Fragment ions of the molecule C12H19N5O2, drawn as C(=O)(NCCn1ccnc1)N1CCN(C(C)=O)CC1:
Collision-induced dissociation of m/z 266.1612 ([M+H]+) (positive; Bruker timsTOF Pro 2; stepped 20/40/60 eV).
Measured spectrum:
mz: [70.065, 87.055, 112.076, 113.071, 156.114, 198.124, 266.161]
intensity: [80, 66, 216, 118, 159, 999, 82]
